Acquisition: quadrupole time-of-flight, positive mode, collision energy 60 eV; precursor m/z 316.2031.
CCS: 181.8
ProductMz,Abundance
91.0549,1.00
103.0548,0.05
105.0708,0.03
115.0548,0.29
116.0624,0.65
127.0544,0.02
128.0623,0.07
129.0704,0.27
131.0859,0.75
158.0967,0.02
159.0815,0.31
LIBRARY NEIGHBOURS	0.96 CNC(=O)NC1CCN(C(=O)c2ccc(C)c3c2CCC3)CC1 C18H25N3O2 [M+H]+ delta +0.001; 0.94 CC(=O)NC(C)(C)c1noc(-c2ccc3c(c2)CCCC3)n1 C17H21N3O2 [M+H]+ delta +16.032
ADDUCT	[M+H]+
CANDIDATE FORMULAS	C15H26FN3O3 (0.0 ppm), C17H30ClNO2 (-2.2 ppm), C18H25N3O2 (+3.6 ppm), C13H25F4N3O (+7.8 ppm); 19 CHNOPSFCl formulas within 10 ppm
FORMULA	C18H25N3O2
SMILES	CCNC(=O)N1CCC(NC(=O)c2ccc(C)c3c2CCC3)C1
